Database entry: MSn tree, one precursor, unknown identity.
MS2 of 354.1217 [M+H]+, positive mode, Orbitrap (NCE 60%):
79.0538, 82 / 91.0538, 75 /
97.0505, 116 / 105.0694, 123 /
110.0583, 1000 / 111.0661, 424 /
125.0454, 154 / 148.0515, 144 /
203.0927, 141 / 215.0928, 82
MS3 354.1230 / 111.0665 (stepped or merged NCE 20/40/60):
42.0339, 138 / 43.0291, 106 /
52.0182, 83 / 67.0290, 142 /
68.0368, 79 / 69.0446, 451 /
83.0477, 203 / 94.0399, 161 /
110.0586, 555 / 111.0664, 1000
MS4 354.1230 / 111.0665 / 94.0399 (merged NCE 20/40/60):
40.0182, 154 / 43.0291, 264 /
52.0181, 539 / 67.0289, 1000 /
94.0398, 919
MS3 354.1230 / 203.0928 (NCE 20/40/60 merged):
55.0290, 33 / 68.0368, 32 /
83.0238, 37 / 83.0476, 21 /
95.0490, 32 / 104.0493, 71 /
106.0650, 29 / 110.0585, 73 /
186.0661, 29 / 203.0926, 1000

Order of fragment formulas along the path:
C14H20N5O4S+, minus C10H13NO4S gives C4H7N4+, minus H3N gives C4H4N3+
C14H20N5O4S+, minus C4H9NO3S gives C10H11N4O+
- Predicted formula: C14H19N5O4S
- Best-matching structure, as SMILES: COc1cc(C(C)C)c(Oc2cnc(N)nc2N)cc1S(N)(=O)=O
- Assigned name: Gefapixant
